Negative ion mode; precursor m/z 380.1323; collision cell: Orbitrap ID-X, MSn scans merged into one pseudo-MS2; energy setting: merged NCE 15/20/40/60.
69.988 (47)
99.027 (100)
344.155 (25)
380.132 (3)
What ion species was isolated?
[M+Cl]-
Neutral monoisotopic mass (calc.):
345.1623
Possible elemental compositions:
C12H26F2N3O4P (0.0 ppm), C17H23N5OS (+1.6 ppm), C12H18F3N9 (-2.4 ppm), C16H28ClN3OS (-3.7 ppm), C14H21F2N5O3 (+4.8 ppm); 22 CHNOPSFCl formulas within 5 ppm
Give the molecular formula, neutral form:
C17H23N5OS
Fragment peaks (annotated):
344.155 C17H22N5OS-
What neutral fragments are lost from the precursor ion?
ClH (hydrogen chloride) to 344.155
Output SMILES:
CCCc1nnsc1C(=O)NCC1CCN(c2ccncc2)CC1
